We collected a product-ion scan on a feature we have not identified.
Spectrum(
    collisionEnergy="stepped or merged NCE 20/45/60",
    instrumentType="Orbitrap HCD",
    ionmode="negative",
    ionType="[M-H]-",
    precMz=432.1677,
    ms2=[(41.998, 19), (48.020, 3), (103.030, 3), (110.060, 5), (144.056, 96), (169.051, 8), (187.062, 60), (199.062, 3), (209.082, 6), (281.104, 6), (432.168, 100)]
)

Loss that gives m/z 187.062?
C14H15NO3
List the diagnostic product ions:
41.998 = cyanate
Top-ranked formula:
C23H23N5O4
Which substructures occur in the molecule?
amide, benzene ring, pyridine, piperidine, pyrazole
Translate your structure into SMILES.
O=C(NCc1ccc2c(c1)OCO2)C1CCCN(C(=O)c2cc(-c3ccncc3)n[nH]2)C1
Common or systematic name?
N-[(2H-1,3-BENZODIOXOL-5-YL)METHYL]-1-[5-(PYRIDIN-4-YL)-1H-PYRAZOLE-3-CARBONYL]PIPERIDINE-3-CARBOXAMIDE
